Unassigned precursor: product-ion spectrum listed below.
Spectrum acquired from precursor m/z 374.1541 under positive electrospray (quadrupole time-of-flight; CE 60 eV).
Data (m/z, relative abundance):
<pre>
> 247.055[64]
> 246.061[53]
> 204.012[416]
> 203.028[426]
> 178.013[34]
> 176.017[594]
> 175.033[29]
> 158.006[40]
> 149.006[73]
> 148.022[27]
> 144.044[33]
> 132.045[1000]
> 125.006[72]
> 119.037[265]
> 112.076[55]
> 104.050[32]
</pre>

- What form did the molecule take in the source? [M+H]+
- What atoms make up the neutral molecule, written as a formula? C19H23N3O3S
- Proposed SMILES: CC(C)Oc1ccc(-c2nc(C(=O)N3CCNC(=O)C3(C)C)cs2)cc1
